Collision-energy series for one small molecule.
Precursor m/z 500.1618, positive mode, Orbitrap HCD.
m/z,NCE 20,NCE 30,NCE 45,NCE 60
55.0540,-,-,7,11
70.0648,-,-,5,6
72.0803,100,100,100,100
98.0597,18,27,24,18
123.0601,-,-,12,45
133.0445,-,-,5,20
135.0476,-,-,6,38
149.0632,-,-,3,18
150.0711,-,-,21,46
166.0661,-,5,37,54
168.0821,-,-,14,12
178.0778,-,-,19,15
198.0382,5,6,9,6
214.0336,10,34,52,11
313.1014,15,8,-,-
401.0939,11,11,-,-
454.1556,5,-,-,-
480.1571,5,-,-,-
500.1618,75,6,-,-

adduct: [M+H]+
formula: C23H25F4N3O3S
class: Amino acids, peptides, and analogues
name: PFI-2
smiles: O=C(C(Cc1cccc(C(F)(F)F)c1)NS(=O)(=O)c1cc(F)c2c(c1)CCNC2)N1CCCC1
